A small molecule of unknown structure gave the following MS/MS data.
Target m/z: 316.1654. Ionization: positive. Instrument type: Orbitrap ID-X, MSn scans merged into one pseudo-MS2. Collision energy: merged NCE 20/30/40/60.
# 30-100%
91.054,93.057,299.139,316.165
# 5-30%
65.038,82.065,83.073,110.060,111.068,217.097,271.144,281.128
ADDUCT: [M+H]+
FORMULA: C17H21N3O3
CLASS: Amino acids, peptides, and analogues
SMILES: c1ccc(CN2C(=O)CC(N3CCC(C(N)=O)CC3)C2=O)cc1
NAME: 1-(1-benzyl-2,5-dioxopyrrolidin-3-yl)piperidine-4-carboxamide
